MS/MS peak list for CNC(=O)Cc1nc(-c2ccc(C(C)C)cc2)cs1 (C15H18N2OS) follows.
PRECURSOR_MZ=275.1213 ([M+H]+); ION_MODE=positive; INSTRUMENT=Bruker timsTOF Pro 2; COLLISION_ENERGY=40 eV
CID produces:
strong, 30-100% at m/z 176.066; 161.043; 216.085 [C13H14NS+].
medium, 5-30% at m/z 202.033 [C11H8NOS+]; 174.038 [C10H8NS+]; 134.019; 147.027; 244.080 [C14H14NOS+]; 178.063.
weak, 0-5% at m/z 163.040.
CCS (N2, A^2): 168.3
